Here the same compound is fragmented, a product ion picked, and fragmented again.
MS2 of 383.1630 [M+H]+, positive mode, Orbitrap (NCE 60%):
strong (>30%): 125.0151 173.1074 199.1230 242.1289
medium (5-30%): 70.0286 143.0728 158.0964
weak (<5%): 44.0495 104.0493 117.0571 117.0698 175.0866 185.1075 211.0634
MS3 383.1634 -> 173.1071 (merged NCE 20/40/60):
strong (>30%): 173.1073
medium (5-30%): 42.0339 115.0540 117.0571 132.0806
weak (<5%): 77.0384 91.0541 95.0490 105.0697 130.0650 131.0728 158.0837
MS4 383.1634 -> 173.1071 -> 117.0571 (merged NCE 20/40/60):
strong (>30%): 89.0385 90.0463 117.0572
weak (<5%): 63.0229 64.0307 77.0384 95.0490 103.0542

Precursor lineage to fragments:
C21H24ClN4O+ -(C10H11ClN2O)-> C11H13N2+ -(C3H6N)-> C8H7N+
Formula: C21H23ClN4O
Smiles: Cc1nn(CCNC(=O)NCc2ccc(Cl)cc2)c(C)c1-c1ccccc1
